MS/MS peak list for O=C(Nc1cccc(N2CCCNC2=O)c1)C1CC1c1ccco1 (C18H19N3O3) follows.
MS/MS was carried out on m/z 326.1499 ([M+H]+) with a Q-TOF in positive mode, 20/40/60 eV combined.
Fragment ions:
326.1503,"1.00" (C18H20N3O3+)
192.1138,"0.50" (C10H14N3O+)
244.1086,"0.30" (C13H14N3O2+)
308.1400,"0.22" (C18H18N3O2+)
77.0392,"0.17" (C6H5+)
79.0546,"0.16" (C6H7+)
135.0453,"0.16" (C8H7O2+)
107.0495,"0.15" (C7H7O+)
258.1242,"0.14" (C14H16N3O2+)
147.0559,"0.10" (C8H7N2O+)
218.0931,"0.06" (C11H12N3O2+)
121.0766,"0.06" (C7H9N2+)
CCS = 185.9
